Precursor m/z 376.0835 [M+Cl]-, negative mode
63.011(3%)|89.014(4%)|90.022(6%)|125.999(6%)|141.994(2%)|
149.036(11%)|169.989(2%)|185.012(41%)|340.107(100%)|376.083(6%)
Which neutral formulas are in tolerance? C15H20ClN3O4 (-0.4 ppm), C12H22F2N3O2PS (+0.8 ppm), C15H23Cl2F2NO (+4.8 ppm); 29 CHNOPSFCl formulas within 5 ppm
State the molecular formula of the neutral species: C15H20ClN3O4
Which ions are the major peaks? 340.107 C15H19ClN3O4-; 185.012 C7H6ClN2O2-; 149.036 C7H5N2O2-; 125.999 C5H3ClN2-; 90.022 C5H2N2-
Neutral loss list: ClH (hydrogen chloride) to 340.107
Degree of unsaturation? 7
Any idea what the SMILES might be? COC(=O)c1ncc(NC(=O)NCC2CCCC(C)O2)cc1Cl
Which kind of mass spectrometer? Orbitrap ID-X, MSn scans merged into one pseudo-MS2
CE: stepped or merged NCE 15/20/40/60
